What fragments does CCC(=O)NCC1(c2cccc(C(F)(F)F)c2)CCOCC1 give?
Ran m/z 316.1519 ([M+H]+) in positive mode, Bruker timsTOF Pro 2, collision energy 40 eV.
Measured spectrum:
- intense (>30%): 159.0419,199.0730
- moderate (5-30%): 153.0517,173.0577,177.0515,179.0674,185.0582,197.0576,205.0830,213.0895,225.0887
- faint (<5%): 223.0930
